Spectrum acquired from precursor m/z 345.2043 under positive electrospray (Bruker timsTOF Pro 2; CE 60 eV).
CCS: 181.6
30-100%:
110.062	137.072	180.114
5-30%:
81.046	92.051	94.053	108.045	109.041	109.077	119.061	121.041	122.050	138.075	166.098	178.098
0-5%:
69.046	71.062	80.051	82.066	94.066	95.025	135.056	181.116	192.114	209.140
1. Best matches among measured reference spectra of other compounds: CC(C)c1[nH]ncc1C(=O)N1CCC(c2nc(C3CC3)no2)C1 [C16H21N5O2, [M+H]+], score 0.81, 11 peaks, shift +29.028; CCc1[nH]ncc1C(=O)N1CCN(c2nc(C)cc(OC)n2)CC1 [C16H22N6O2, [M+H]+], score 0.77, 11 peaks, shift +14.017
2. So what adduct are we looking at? [M+H]+
3. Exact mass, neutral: 344.1961
4. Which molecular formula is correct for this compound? C17H24N6O2
5. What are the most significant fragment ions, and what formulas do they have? 180.114 C9H14N3O+, 137.072 C7H9N2O+, 122.050 C6H6N2O+, 119.061 C7H7N2+, 109.041 C5H5N2O+
6. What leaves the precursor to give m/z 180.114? C8H11N3O
7. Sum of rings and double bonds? 9
8. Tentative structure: CC(C)c1[nH]ncc1C(=O)N1CCC(c2cc(O)nc(N(C)C)n2)C1
